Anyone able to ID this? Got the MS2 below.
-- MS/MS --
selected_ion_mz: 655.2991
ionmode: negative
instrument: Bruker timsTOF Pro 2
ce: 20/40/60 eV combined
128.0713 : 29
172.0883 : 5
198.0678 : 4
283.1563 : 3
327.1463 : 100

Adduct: [2M-H]-
Formula: C17H20N4O3
Smiles: O=C(O)C1CCCN(C(=O)CCc2nncn2-c2ccccc2)C1
